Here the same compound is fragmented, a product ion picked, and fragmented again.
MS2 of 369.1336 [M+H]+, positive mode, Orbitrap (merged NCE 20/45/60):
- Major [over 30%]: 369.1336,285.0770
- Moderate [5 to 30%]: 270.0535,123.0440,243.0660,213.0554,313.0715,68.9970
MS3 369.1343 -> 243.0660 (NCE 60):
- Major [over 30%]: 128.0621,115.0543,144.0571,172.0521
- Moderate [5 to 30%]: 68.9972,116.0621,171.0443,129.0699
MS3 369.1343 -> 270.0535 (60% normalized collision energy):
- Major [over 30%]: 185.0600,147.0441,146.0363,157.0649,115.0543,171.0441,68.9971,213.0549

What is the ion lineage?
C21H21O6+ -(C7H10O2)-> C14H11O4+
C21H21O6+ -(C6H11O)-> C15H10O5+
FORMULA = C21H20O6
SMILES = o1c(=O)c(-c2ccc(O)cc2O)cc2c(OC)c(CC=C(C)C)c(O)cc12
NAME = Glycycoumarin
